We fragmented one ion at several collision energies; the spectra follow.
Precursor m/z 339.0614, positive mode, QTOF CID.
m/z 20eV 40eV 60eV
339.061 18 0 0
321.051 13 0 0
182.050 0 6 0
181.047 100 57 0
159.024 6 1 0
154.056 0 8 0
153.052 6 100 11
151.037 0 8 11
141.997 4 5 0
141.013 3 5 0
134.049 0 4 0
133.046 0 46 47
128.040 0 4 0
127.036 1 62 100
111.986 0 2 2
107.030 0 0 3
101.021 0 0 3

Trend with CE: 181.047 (C10H7F2O+) dominant early, 127.036 (C7H5F2+) dominant late.
Q: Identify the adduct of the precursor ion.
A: [M+H]+
Q: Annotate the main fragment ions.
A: 321.051 C15H11F2N2O2S+; 181.047 C10H7F2O+; 153.052 C9H7F2+; 151.037 C9H5F2+; 127.036 C7H5F2+
Q: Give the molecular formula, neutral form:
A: C15H12F2N2O3S
Q: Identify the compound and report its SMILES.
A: C1(C(=O)NCc2nc(C(=O)O)cs2)CC1c1c(F)cccc1F
